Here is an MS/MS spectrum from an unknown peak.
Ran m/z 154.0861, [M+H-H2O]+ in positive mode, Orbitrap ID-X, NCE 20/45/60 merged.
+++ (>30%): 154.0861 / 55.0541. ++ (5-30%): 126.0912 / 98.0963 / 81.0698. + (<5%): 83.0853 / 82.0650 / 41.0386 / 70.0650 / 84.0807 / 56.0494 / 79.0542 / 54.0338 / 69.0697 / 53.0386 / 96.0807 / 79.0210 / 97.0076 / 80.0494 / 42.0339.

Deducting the [M+H-H2O]+ adduct from the precursor gives 154.0861 + 17.0033 = 171.0894 Da.
Restricting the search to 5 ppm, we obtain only C8H13NO3 (deviation -0.9 ppm, RDBE 3).
Peak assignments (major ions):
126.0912 C7H12NO+, loss of carbon monoxide (CO)
98.0963 C6H12N+, loss of C2O2
83.0853 C6H11+, loss of C2HNO2
82.0650 C5H8N+, loss of C3H4O2
81.0698 C6H9+, loss of C2H3NO2
55.0541 C4H7+, loss of C4H5NO2
What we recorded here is 2-(2-oxoazepan-3-yl)acetic acid, with formula C8H13NO3 and SMILES O=C(O)CC1CCCCNC1=O.
